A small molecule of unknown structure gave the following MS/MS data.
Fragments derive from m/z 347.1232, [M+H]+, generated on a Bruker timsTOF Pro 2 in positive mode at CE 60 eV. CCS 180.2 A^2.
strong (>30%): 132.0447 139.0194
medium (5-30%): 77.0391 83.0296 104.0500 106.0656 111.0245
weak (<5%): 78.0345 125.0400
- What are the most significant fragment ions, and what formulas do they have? 139.0194 C7H4FO2+; 132.0447 C8H6NO+; 104.0500 C7H6N+
- Candidate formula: C18H19FN2O2S
- Ring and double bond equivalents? 10
- Identify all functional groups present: amide; phenol; tertiary amine; thioether; benzene ring; aryl fluoride
- What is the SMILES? O=C(Nc1ccccc1CN1CCSCC1)c1ccc(O)cc1F
